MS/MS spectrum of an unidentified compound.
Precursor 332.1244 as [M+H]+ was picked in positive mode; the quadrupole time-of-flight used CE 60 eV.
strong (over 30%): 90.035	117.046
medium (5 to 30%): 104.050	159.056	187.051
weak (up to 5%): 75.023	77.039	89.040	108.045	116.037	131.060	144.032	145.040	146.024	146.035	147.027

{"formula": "C16H17N3O5", "smiles": "Cc1nc(-c2cccc(C(=O)N3CCOC(CC(=O)O)C3)c2)no1"}
